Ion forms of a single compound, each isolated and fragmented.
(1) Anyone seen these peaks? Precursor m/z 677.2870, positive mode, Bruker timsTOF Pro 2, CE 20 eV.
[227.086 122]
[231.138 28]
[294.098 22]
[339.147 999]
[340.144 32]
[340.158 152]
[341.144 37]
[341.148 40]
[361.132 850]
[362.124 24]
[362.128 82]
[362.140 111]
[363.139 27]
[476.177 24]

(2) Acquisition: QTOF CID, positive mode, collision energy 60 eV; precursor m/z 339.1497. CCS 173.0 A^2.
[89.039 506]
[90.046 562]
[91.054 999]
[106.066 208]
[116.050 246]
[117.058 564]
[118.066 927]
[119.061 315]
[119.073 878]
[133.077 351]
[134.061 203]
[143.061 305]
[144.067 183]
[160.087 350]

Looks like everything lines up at 338.1399 from 677.2870 as [2M+H]+; 338.1424 from 339.1497 as [M+H]+ neutral.
formula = C15H22N4O3S
fragments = from the [M+H]+ precursor, 119.073 C8H9N+, 118.066 C8H8N+, 117.058 C8H7N+, 91.054 C7H7+, 90.046 C7H6+
smiles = C(C)Cc1nc(CNc2ccc(C)c(S(=O)(=O)N(C)C)c2)no1
name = N,N,2-trimethyl-5-{[(5-propyl-1,2,4-oxadiazol-3-yl)methyl]amino}benzene-1-sulfonamide
